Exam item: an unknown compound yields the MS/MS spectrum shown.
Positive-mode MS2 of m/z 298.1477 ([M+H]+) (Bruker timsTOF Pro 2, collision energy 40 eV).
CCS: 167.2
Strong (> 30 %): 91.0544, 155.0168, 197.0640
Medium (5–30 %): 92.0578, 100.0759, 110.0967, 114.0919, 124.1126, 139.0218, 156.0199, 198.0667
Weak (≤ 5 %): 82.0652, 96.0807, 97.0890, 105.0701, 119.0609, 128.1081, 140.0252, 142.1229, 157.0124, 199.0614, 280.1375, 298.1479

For [M+H]+ the neutral molecule weighs 298.1477 - 1.0073 = 297.1404.
Got 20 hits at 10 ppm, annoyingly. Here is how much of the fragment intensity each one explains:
C13H17F2N5O +1.0 ppm, 86%
C15H23NO3S +1.9 ppm, 90%
C16H16FN5 +4.9 ppm, 78%
Formula C15H23NO3S matches the most product ion signal (+1.9 ppm, 5 rings plus double bonds).
Breaking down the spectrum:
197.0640 C10H13O2S+, loss of C5H11NO
155.0168 C7H7O2S+, loss of C8H17NO
139.0218 C7H7OS+, loss of C8H17NO2
124.1126 C8H14N+, loss of C7H10O3S
114.0919 C6H12NO+, loss of C9H12O2S
110.0967 C7H12N+, loss of C8H12O3S
91.0544 C7H7+, loss of C8H17NO3S
Note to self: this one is c1cc(S(=O)(=O)CCCN2CC(O)CC2C)ccc1C, C15H23NO3S.
